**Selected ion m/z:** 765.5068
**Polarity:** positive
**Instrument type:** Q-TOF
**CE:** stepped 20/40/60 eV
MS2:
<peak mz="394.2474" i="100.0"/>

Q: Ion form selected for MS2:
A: [2M+Na]+
Q: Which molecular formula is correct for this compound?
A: C22H33N3O2
